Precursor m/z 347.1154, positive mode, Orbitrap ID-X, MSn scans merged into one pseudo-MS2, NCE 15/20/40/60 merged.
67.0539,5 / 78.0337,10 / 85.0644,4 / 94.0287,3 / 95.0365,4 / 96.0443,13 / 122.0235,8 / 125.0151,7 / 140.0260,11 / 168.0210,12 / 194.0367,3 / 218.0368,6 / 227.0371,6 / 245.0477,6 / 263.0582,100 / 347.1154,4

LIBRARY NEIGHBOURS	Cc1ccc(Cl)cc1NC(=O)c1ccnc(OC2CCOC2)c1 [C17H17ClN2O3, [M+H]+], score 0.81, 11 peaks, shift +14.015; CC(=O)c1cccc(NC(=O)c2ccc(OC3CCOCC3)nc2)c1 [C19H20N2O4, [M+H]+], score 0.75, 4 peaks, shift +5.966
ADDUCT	[M+H]+
FORMULA	C18H19ClN2O3
PRECURSOR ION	C18H20ClN2O3+
SMILES	C(=O)(Nc1cc(Cl)ccc1C)c1ccc(OC2CCOCC2)nc1
NAME	N-(5-chloro-2-methylphenyl)-6-(oxan-4-yloxy)pyridine-3-carboxamide
